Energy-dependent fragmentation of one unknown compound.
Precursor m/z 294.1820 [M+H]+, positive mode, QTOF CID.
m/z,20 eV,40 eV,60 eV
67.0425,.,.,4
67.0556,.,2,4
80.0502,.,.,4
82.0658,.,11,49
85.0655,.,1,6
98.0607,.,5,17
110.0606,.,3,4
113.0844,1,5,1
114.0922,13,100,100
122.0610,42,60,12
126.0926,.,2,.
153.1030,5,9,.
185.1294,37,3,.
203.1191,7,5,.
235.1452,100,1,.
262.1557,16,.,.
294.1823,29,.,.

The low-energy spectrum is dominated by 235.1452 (C13H19N2O2+), the high-energy spectrum by 114.0922 (C6H12NO+).
Assign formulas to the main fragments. 262.1557 C14H20N3O2+, 235.1452 C13H19N2O2+, 185.1294 C9H17N2O2+, 122.0610 C7H8NO+, 114.0922 C6H12NO+, 98.0607 C5H8NO+, 82.0658 C5H8N+
Deduce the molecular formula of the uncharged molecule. C15H23N3O3
Inferred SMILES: CNC(=O)C1(COC)CCCN1Cc1ncc(C2CC2)o1
